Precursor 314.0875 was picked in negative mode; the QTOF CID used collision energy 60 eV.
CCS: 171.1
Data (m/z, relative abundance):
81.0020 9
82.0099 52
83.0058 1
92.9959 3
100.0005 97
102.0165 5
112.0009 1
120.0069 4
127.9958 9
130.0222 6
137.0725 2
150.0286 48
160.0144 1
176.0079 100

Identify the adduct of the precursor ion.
[M-H]-
Formula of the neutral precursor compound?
C12H12F3N5O2
2D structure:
Cc1nn(C)c(=O)c(C(=O)Nc2cc(C(F)(F)F)n[nH]2)c1C
